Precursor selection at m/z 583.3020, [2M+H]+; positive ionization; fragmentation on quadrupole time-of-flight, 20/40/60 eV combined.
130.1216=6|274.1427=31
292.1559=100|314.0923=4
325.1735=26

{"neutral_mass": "291.1471", "formula": "C16H21NO4", "precursor_ion": "C32H43N2O8+", "rdbe": "7", "smiles": "O=C(Cc1ccc(C(=O)O)cc1)NCCC1CCCOC1"}
